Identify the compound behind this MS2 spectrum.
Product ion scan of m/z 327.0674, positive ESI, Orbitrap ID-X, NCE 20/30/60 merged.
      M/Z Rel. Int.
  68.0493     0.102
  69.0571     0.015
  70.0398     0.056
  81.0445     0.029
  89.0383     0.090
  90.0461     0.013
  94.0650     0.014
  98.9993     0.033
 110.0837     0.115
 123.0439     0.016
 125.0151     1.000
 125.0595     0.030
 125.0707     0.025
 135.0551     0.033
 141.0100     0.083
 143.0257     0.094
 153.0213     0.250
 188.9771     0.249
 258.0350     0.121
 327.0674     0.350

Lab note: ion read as [M+H]+, so M = 327.0674 - 1.0073 = 326.0601 Da.
50 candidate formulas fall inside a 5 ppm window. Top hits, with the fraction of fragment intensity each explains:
C12H15N4O3PS -0.4 ppm, 100%
C13H15ClN4O2S -0.9 ppm, 100%
C9H13F2N4O5P +2.9 ppm, 95%
On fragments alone C13H15ClN4O2S and C12H15N4O3PS are a draw. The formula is C13H15ClN4O2S (-0.9 ppm, RDBE 8).
Explained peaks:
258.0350 C11H13ClNO2S+, loss of C2H3N3
188.9771 C7H6ClO2S+, loss of C6H10N4
125.0151 C7H6Cl+, loss of C6H10N4O2S; chlorobenzyl
89.0383 C7H5+, loss of C6H11ClN4O2S
70.0398 C2H4N3+, loss of C11H12ClNO2S
68.0493 C4H6N+, loss of C9H10ClN3O2S
Substructure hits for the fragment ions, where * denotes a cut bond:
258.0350 *C1CCN(S(=O)(=O)c2cc(Cl)ccc2C)C1
188.9771 *S(=O)(=O)c1cc(Cl)ccc1C
125.0151 *c1cc(Cl)ccc1C
89.0383 *c1ccc(C)c(*)c1
Pretty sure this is Cc1ccc(Cl)cc1S(=O)(=O)N1CCC(n2ccnn2)C1 - formula checks out as C13H15ClN4O2S.
